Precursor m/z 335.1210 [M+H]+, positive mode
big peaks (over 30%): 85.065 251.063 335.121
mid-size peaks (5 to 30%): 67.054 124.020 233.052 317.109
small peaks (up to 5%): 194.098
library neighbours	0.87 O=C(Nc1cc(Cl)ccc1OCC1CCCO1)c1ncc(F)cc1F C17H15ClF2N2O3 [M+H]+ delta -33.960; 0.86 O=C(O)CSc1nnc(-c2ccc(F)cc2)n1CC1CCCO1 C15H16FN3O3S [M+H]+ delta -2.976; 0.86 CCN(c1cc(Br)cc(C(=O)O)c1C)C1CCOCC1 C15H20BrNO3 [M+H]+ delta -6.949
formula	C17H16F2N2O3
groups	amide; benzene ring; pyridine; aryl fluoride
smiles	O=C(Nc1cc(F)ccc1OCC1CCCO1)c1ccc(F)cn1
instrument	Bruker timsTOF Pro 2
collision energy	20 eV
ccs	171.3
